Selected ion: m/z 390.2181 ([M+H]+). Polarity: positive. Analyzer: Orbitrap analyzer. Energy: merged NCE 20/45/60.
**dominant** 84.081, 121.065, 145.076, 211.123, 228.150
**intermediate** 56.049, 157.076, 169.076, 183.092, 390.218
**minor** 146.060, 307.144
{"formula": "C24H27N3O2", "precursor_ion": "C24H28N3O2+", "fragments": "211.123 C14H15N2+, 145.076 C9H9N2+, 84.081 C5H10N+", "smiles": "COc1ccc(CCC(=O)N(c2nccc3ccccc23)C2CCCNC2)cc1", "name": "R-IMPP"}
